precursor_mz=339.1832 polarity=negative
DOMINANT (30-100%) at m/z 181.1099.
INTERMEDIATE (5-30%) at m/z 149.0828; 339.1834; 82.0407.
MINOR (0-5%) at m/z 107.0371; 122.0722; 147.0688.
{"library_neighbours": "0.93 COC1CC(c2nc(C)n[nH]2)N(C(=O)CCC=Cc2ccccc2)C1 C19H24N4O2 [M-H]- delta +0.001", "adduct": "[M-H]-", "candidate_formulas": "C19H24N4O2 (+1.6 ppm), C15H29FO7 (+2.2 ppm), C19H32OS2 (+3.0 ppm), C18H28O6 (+5.5 ppm), C13H29ClN4O4 (+8.1 ppm); 38 CHNOPSFCl formulas within 10 ppm", "formula": "C19H24N4O2", "fragments": "181.1099 C8H13N4O-, 149.0828 C7H9N4-, 107.0371 C4H3N4-, 82.0407 C3H4N3-", "smiles": "COC1CC(c2nc(C)n[nH]2)N(C(=O)Cc2ccc3c(c2)CCC3)C1", "instrument": "Bruker timsTOF Pro 2", "collision_energy": "20/40/60 eV combined", "ccs": "194.1"}
